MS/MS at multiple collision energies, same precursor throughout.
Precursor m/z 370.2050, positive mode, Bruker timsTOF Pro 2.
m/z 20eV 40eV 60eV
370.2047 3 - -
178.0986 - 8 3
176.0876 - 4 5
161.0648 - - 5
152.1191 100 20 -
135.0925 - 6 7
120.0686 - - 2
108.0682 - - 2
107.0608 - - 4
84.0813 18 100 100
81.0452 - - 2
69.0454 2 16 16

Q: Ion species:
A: [M+H]+
Q: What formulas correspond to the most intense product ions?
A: 84.0813 C5H10N+; 69.0454 C3H5N2+
Q: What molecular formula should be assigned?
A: C20H24FN5O
Q: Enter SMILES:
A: Cn1cc(CCNC(=O)N2CCCCC2c2ncc[nH]2)c2ccc(F)cc21
